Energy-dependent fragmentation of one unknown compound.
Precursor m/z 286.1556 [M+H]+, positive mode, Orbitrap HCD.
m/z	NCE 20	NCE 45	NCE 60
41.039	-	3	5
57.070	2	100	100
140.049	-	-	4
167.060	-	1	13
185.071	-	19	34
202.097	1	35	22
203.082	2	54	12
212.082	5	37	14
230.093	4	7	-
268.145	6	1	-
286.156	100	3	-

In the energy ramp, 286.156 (C16H20N3O2+) starts as the base peak and 57.070 (C4H9+) ends as it.
Fragment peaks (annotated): 212.082 C12H10N3O+; 202.097 C11H12N3O+; 185.071 C11H9N2O+; 167.060 C11H7N2+; 57.070 C4H9+. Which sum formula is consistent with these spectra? C16H19N3O2. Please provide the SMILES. O=C(Nc1ccc(-c2cc(CO)ccn2)cn1)C(C)(C)C.
